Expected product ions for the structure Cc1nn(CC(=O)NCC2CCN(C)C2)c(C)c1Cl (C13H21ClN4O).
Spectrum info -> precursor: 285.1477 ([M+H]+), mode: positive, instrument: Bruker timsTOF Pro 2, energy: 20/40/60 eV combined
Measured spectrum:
m=70.0653;h=4 <C4H8N+>,
m=80.0495;h=6 <C5H6N+>,
m=81.0572;h=6 <C5H7N+>,
m=84.0809;h=5 <C5H10N+>,
m=96.0810;h=15 <C6H10N+>,
m=98.0965;h=15 <C6H12N+>,
m=102.0111;h=2,
m=108.0678;h=2 <C6H8N2+>,
m=109.0762;h=3 <C6H9N2+>,
m=115.1235;h=9 <C6H15N2+>,
m=116.0266;h=6,
m=137.0719;h=6,
m=143.0378;h=53 <C6H8ClN2+>,
m=155.1182;h=2 <C8H15N2O+>,
m=171.0326;h=14 <C7H8ClN2O+>,
m=285.1486;h=100 <C13H22ClN4O+>
Ion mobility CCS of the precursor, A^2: 166.5
